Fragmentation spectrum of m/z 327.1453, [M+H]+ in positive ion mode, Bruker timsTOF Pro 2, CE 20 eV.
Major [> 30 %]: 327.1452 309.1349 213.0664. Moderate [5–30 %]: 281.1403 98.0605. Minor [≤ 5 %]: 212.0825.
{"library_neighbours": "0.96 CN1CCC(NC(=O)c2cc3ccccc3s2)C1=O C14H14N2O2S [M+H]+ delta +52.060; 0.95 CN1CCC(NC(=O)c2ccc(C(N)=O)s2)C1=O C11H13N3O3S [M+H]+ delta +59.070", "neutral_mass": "326.1379", "formula": "C17H18N4O3", "fragments": "309.1349 C17H17N4O2+, 281.1403 C16H17N4O+, 213.0664 C12H9N2O2+, 98.0605 C5H8NO+", "rdbe": "11", "groups": "amide, lactam, benzene ring", "smiles": "CN1CCC(NC(=O)c2cccc(-c3noc(C4CC4)n3)c2)C1=O"}
